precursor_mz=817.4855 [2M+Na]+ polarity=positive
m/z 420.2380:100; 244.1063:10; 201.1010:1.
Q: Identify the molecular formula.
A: C22H31N5O2
Q: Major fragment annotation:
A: 420.2380 C22H31N5NaO2+; 244.1063 C11H15N3NaO2+
Q: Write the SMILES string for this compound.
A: COCCn1cc2c(n1)C(NC(=O)N1Cc3ccccc3N(C)CC1C)CCC2
Q: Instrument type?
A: Bruker timsTOF Pro 2
Q: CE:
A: stepped 20/40/60 eV
Q: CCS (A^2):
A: 274.1
